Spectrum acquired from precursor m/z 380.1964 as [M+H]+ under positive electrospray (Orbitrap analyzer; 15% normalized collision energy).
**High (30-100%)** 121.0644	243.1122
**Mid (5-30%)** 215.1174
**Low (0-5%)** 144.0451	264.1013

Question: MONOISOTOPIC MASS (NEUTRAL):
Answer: 379.1896
Question: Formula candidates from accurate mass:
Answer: C22H25N3O3 (-1.2 ppm), C11H27F2N5O7 (+3.3 ppm), C22H28ClF2N (+3.4 ppm); 28 CHNOPSFCl formulas within 5 ppm
Question: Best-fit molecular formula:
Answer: C22H25N3O3
Question: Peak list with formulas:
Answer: 243.1122 C14H15N2O2+, 215.1174 C13H15N2O+, 121.0644 C8H9O+
Question: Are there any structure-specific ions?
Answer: 121.0644 = methoxybenzyl
Question: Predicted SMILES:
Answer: COc1ccc(CNC(=O)C(NC(=O)c2cc3ccccc3[nH]2)C(C)C)cc1
Question: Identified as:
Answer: EiM08-08769
